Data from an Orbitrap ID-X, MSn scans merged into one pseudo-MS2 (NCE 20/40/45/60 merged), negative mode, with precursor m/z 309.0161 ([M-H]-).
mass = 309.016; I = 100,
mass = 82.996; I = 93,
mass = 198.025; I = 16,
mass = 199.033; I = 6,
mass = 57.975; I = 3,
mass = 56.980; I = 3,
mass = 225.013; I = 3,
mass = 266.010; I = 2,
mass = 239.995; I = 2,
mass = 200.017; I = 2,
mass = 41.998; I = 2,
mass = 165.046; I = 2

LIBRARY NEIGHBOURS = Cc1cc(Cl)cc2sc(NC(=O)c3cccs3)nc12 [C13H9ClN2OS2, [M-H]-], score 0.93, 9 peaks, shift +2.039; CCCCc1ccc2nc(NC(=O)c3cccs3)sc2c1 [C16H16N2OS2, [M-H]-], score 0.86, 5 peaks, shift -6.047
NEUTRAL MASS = 310.0235
FORMULA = C16H10N2OS2
PRECURSOR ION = C16H9N2OS2-
FRAGMENTS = 199.033 C11H7N2S-, 198.025 C11H6N2S-, 82.996 C4H3S-
RDBE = 13
GROUPS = amide; benzene ring; thiophene; thiazole
SMILES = O=C(Nc1nc2c(ccc3ccccc32)s1)c1cccs1
